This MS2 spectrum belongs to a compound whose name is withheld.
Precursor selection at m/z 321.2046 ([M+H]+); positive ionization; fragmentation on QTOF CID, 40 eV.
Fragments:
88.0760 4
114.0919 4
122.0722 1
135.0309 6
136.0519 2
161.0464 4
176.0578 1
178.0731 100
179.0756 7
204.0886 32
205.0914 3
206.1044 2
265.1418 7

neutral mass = 320.1961
precursor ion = C15H25N6O2+
fragments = 265.1418 C11H17N6O2+, 204.0886 C9H10N5O+, 178.0731 C7H8N5O+, 135.0309 C5H3N4O+, 88.0760 C4H10NO+
neutral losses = C4H8 (butene) to 265.1418
formula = C15H24N6O2
rdbe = 7
groups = alcohol, tertiary amine, piperazine, pyrazole, pyrimidine
smiles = CC(C)(C)n1ncc2c(=O)[nH]c(N3CCN(CCO)CC3)nc21
